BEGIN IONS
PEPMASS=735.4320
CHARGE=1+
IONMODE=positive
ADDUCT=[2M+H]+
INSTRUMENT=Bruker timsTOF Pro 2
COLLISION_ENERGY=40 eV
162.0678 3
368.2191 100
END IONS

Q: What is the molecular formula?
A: C19H25N7O
Q: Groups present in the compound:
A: amide, piperidine, pyrimidine
Q: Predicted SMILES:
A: Nc1nc(C2CC2)ncc1C(=O)N1CCC(c2nnc3n2CCCC3)CC1
